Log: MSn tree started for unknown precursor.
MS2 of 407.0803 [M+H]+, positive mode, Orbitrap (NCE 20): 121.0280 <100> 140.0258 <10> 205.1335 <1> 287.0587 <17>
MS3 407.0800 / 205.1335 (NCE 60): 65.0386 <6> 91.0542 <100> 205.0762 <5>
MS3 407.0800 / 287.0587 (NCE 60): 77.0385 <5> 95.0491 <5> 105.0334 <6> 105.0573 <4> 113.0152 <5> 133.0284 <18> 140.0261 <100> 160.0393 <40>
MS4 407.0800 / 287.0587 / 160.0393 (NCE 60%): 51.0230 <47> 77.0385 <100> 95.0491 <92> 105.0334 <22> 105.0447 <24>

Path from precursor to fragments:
C22H16ClN2O4+, minus C7H4O2 gives C15H12ClN2O2+, minus C6H6ClN gives C9H6NO2+
Elemental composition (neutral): C22H15ClN2O4
Identify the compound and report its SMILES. O=C(Nc1ccc(Cl)cc1CN1C(=O)c2ccccc2C1=O)c1ccccc1O
Molecule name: CPPHA
